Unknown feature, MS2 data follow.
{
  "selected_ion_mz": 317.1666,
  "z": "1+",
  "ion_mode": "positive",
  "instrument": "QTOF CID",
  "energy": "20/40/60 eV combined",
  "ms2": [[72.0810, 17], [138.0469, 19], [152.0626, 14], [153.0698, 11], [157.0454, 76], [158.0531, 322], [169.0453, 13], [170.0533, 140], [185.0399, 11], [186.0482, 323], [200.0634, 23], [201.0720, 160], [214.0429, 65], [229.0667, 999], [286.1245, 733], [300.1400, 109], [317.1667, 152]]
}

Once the [M+H]+ adduct is accounted for, M = 317.1666 - 1.0073 = 316.1593 Da.
Entry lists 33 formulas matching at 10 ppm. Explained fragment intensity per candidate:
C9H24N4O8 -0.3 ppm, 84%
C18H21FN2O2 +2.0 ppm, 100%
C10H25FN4O4S +4.0 ppm, 87%
C13H22ClFN6 +4.7 ppm, 78%
Fragment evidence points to C18H21FN2O2; deviation +2.0 ppm, 9 rings plus double bonds.
Identify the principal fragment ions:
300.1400 C18H19FNO2+, loss of ammonia (H3N)
286.1245 C17H17FNO2+, loss of methylamine (CH5N)
229.0667 C14H10FO2+, loss of C4H12N2
214.0429 C13H7FO2+, loss of C5H15N2
201.0720 C13H10FO+, loss of C5H12N2O
186.0482 C12H7FO+, loss of C6H15N2O
170.0533 C12H7F+, loss of C6H15N2O2
158.0531 C11H7F+, loss of C7H15N2O2
157.0454 C11H6F+, loss of C7H16N2O2
Give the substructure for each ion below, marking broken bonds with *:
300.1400 *CC(C)N(C)C(=O)c1ccc(-c2ccc(OC)cc2)cc1F
286.1245 *C(C)N(C)C(=O)c1ccc(-c2ccc(OC)cc2)cc1F
229.0667 *C(=O)c1ccc(-c2ccc(OC)cc2)cc1F
214.0429 *Oc1ccc(-c2ccc(C(*)=O)c(F)c2)cc1
Assigned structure COc1ccc(-c2ccc(C(=O)N(C)C(C)CN)c(F)c2)cc1; molecular formula C18H21FN2O2.
